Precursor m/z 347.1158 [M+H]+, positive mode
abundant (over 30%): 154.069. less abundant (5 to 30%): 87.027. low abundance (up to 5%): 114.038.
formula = C14H17F3N4OS
rdbe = 7
smiles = Cc1nc(C(C)(C)NC(=O)c2cc(C(F)(F)F)n(C)n2)sc1C
instrument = Bruker timsTOF Pro 2
collision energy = 20/40/60 eV combined
ccs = 179.9
